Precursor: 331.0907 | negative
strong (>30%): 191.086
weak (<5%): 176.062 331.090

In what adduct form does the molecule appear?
[M-H]-
Anyone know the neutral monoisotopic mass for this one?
332.0977
Possible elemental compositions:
C12H20N4O3S2 (+0.9 ppm), C12H20F3O5P (-6.2 ppm), C15H14ClFN6 (+8.2 ppm); 79 CHNOPSFCl formulas within 10 ppm
Determine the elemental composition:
C12H20N4O3S2
Report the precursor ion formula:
C12H19N4O3S2-
Fragment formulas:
191.086 C7H15N2O2S-, 176.062 C6H12N2O2S-
Functional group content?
sulfonamide; urea; thiazole
Suggested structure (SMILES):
CS(=O)(=O)NC1CCCCC1NC(=O)NCc1nccs1
MS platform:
Bruker timsTOF Pro 2
Collision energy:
20/40/60 eV combined
Collision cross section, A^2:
184.3
